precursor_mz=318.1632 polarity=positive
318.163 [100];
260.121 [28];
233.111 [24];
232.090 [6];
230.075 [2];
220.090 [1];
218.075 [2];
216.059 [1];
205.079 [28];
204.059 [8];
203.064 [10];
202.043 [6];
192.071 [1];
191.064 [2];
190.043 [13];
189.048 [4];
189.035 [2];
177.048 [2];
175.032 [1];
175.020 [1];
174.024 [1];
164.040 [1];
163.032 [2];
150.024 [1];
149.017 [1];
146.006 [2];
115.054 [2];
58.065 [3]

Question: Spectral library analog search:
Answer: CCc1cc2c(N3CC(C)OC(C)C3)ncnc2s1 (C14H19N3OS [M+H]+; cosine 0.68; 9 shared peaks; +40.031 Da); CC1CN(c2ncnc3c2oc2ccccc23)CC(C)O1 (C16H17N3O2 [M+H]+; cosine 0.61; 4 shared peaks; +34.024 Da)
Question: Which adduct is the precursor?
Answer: [M+H]+
Question: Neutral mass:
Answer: 317.1562
Question: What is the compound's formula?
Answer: C17H23N3OS
Question: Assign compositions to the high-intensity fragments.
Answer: 260.121 C14H18N3S+, 205.079 C11H13N2S+, 204.059 C10H10N3S+, 203.064 C11H11N2S+, 190.043 C9H8N3S+
Question: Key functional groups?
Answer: morpholine; thiophene; pyrimidine
Question: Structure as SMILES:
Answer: CC1CN(c2ncnc3sc4c(c23)CCCCC4)CC(C)O1
Question: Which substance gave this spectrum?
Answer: 4-(2,6-dimethylmorpholin-4-yl)-6,7,8,9-tetrahydro-5H-cyclohepta[4,5]thieno[2,3-d]pyrimidine
Question: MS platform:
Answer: Orbitrap ID-X, MSn scans merged into one pseudo-MS2
Question: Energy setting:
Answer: NCE 20/40/60/75 merged
